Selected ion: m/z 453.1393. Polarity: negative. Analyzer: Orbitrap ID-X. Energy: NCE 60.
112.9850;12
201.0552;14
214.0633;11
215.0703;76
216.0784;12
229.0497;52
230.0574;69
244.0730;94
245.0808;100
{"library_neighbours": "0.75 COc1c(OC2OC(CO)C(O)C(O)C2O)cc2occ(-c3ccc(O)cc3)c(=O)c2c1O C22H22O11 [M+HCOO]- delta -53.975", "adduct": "[M+HCOO]-", "neutral_mass": "408.1420", "formula": "C20H24O9", "np_class": "Polyketides; Naphthalenes; Naphthalenes and derivatives", "smiles": "COc1cc(OC2OC(CO)C(O)C(O)C2O)cc2cc(C)c(C(C)=O)c(O)c12", "name": "Tinnevellin glucoside", "reported_from": "Senna alexandrina"}
